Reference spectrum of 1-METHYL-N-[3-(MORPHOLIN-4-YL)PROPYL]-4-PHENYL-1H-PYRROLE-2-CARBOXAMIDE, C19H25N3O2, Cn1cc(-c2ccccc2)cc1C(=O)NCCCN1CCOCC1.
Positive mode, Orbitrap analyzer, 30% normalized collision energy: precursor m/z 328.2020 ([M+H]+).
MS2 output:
m/z: 328.2022, 241.1338, 184.0758, 171.1129
intensity: 17, 100, 42, 74
